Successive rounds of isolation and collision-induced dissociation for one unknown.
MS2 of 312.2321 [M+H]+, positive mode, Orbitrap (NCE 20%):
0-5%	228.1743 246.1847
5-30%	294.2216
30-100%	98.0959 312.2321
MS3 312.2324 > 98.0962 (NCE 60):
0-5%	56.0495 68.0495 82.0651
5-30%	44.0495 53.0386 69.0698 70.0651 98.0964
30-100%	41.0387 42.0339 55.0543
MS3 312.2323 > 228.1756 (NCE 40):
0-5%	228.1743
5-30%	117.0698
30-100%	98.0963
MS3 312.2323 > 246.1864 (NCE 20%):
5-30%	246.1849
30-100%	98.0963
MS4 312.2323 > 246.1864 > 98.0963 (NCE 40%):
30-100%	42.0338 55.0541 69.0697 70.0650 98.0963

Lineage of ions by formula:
C21H30NO+ -(C15H18O)-> C6H12N+
C21H30NO+ -(C5H8O)-> C16H22N+
C21H30NO+ -(C5H6)-> C16H24NO+ -(C10H12O)-> C6H12N+
FORMULA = C21H29NO
CLASS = Organic nitrogen compounds > Organonitrogen compounds > Amines
SMILES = C1C2C=CC(C2)C1C(O)(CCN1CCCCC1)c1ccccc1
NAME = biperiden
